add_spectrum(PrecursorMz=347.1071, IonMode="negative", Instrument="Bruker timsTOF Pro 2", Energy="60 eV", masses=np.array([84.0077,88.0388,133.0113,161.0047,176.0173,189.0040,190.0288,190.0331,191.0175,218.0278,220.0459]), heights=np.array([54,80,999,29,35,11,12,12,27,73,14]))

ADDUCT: [M-H]-
FORMULA: C17H20N2O4S
SMILES: CN(CC(=O)O)CC1CN(C(=O)c2ccc3sccc3c2)CCO1
